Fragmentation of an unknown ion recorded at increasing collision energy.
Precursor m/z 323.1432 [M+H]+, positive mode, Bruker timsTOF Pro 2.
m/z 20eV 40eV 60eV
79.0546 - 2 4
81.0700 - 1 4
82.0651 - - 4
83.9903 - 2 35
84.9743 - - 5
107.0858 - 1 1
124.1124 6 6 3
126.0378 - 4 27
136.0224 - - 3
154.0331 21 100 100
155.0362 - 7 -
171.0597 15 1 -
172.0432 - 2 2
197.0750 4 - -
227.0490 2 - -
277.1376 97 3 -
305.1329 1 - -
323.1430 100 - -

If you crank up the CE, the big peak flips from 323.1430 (C16H23N2O3S+) to 154.0331 (C7H8NOS+).
1. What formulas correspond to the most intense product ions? 277.1376 C15H21N2OS+; 171.0597 C7H11N2OS+; 154.0331 C7H8NOS+; 126.0378 C6H8NS+; 83.9903 C3H2NS+
2. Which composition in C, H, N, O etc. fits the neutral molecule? C16H22N2O3S
3. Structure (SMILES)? CC(C)c1nc(C(=O)N2C(C(=O)O)CC3CCCCC32)cs1
